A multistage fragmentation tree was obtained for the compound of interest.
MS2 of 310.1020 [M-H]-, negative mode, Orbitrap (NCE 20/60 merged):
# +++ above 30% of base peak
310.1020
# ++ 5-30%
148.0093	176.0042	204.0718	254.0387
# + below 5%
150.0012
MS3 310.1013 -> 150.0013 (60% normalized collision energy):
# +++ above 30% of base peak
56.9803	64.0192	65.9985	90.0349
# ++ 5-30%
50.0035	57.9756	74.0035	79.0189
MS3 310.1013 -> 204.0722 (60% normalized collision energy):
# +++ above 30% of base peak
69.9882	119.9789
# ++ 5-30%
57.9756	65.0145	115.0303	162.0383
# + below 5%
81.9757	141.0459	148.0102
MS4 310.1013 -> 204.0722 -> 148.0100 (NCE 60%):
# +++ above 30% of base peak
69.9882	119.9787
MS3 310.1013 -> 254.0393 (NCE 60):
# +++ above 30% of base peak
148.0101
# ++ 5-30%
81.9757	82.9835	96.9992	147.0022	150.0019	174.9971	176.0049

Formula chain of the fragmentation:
C17H16N3OS- -(C6H4NO)-> C11H12N2S- -(C4H8)-> C7H4N2S-
C17H16N3OS- -(C4H8)-> C13H8N3OS-
Question: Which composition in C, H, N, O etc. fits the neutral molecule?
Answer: C17H17N3OS
Question: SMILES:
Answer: CCC1CCc2c(sc(NC(=O)c3ccncc3)c2C#N)C1
